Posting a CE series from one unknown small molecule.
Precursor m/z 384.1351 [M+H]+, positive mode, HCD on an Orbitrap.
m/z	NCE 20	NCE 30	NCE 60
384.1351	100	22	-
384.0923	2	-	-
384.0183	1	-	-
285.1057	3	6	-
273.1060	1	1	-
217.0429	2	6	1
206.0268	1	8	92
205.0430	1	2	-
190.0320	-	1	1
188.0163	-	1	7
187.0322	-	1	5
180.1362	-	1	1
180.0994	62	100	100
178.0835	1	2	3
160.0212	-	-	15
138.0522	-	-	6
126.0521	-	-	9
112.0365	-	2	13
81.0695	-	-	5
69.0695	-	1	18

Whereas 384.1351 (C18H21F3N3OS+) is the most intense fragment under gentle conditions, 180.0994 (C8H13F3N+) prevails under harsh ones.
Formula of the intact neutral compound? C18H20F3N3OS
Top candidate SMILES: O=C(NCC1CCN(CC(F)(F)F)CC1)c1csc(-c2ccccc2)n1
